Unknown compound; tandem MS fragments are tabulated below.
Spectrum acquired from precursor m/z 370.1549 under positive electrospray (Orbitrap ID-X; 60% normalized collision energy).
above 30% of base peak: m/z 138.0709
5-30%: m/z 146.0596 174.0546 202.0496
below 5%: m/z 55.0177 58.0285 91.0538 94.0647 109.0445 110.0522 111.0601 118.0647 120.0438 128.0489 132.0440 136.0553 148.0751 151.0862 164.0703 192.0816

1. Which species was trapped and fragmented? [M+H]+
2. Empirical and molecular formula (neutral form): C20H20FN3O3
3. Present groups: amide, lactam, benzene ring, aryl fluoride
4. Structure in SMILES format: CNC(=O)c1cccc(NC(=O)C2CC(=O)N(c3ccc(F)c(C)c3)C2)c1
